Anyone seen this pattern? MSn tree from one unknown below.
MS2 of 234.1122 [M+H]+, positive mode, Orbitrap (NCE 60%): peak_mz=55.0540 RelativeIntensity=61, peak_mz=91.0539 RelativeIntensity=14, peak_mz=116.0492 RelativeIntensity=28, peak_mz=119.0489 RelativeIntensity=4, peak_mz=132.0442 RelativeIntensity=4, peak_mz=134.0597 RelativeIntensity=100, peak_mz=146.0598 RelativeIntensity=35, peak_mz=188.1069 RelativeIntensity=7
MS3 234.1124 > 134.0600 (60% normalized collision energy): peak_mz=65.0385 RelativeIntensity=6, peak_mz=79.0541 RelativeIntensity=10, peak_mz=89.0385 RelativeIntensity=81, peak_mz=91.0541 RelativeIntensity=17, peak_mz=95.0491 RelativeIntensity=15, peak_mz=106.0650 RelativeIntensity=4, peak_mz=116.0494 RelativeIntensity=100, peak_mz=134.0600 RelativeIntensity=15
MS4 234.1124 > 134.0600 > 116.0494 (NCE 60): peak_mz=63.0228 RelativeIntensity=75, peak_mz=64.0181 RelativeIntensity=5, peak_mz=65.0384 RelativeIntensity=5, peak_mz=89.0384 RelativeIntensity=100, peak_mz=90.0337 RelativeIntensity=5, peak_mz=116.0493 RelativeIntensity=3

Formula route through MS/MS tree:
C13H16NO3+ -(C5H8O2)-> C8H8NO+ -(H2O)-> C8H6N+
Q: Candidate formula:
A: C13H15NO3
Q: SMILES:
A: C(C(=O)O)(C(C)C)N1Cc2ccccc2C1=O
Q: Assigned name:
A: (2R)-3-methyl-2-(1-oxo-2,3-dihydro-1H-isoindol-2-yl)butanoic acid
Q: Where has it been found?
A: Hericium erinaceus
